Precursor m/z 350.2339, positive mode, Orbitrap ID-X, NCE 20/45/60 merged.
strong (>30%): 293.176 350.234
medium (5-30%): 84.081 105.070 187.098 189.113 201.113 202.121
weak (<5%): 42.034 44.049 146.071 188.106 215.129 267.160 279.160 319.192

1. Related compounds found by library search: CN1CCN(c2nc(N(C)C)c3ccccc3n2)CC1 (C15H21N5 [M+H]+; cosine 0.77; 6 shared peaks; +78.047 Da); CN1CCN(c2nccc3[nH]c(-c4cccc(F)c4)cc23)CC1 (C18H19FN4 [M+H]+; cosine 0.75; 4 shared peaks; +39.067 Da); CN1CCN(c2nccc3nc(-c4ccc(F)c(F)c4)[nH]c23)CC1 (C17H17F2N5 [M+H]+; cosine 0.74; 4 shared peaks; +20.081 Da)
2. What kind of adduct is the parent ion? [M+H]+
3. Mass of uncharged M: 349.2266
4. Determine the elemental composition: C21H27N5
5. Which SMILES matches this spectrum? Cc1c(C)n(CCc2ccccc2)c2ncnc(N3CCN(C)CC3)c12
